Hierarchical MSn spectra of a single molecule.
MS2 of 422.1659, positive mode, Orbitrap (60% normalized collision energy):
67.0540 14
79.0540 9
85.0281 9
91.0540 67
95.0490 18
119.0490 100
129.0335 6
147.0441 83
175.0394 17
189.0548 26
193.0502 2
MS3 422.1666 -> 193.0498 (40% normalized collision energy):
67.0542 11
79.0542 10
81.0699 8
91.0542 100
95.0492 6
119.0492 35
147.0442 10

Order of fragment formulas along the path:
C17H28NO11+ -(C7H19NO7)-> C10H9O4+
- What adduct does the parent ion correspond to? [M+NH4]+
- Which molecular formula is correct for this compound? C17H24O11
- Assign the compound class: Terpene glycosides
- What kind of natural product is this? Terpenoids; Monoterpenoids; Iridoids monoterpenoids
- Assigned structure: COC(=O)C1=COC(OC2OC(CO)C(O)C(O)C2O)C2C1C=CC2(O)CO
- Assigned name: Gardenoside
- Where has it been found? Gardenia jasminoides, Galium mollugo, Catunaregam nilotica and 4 more
